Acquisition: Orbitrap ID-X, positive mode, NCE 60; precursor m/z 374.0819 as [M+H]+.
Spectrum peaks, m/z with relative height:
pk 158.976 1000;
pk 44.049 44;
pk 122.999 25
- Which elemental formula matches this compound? C19H17Cl2N3O
- Predicted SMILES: CN1CC(c2nc3ccccc3n2Cc2ccc(Cl)c(Cl)c2)CC1=O
